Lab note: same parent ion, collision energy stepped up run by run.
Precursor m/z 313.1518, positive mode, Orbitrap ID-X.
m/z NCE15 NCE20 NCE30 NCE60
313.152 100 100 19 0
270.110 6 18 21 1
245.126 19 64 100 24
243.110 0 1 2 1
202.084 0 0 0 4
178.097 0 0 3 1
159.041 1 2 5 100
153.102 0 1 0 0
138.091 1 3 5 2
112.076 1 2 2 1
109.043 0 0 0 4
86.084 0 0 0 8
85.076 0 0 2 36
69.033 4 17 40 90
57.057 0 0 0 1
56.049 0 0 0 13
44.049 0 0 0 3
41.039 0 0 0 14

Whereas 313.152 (C16H20F3N2O+) is the most intense fragment under gentle conditions, 159.041 (C8H6F3+) prevails under harsh ones.
1. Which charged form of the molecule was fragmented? [M+H]+
2. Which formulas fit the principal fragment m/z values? 270.110 C14H15F3NO+, 245.126 C12H16F3N2+, 159.041 C8H6F3+, 85.076 C4H9N2+, 69.033 C4H5O+, 56.049 C3H6N+, 41.039 C3H5+
3. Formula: C16H19F3N2O
4. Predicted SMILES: O=C(C1CC1)N1CCN(Cc2ccc(C(F)(F)F)cc2)CC1
